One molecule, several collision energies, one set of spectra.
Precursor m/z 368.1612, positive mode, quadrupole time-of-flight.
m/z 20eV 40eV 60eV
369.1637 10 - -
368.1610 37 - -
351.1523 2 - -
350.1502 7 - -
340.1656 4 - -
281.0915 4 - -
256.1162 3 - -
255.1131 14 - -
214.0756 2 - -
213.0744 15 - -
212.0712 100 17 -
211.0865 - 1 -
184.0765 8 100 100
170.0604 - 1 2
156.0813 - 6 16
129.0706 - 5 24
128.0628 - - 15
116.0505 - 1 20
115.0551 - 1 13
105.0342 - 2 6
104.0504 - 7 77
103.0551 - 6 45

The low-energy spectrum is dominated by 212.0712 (C13H10NO2+), the high-energy spectrum by 184.0765 (C12H10NO+).
1. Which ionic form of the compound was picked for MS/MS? [M+H]+
2. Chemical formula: C20H21N3O4
3. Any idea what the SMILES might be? CC(C)N1C(=O)CC(NC(=O)c2nc(-c3ccccc3)oc2C2CC2)C1=O
